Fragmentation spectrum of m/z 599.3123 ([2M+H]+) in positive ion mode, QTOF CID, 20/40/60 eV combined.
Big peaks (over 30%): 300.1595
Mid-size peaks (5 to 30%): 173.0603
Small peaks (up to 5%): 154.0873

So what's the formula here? C18H21NO3. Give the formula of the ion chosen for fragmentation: C36H43N2O6+. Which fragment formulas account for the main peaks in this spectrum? 300.1595 C18H22NO3+, 173.0603 C11H9O2+, 154.0873 C8H12NO2+. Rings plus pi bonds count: 9. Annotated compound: 7-(5,6-dimethyl-1-benzofuran-3-carbonyl)-2-oxa-7-azaspiro[4.4]nonane. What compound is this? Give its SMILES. Cc1cc2occ(C(=O)N3CCC4(CCOC4)C3)c2cc1C.
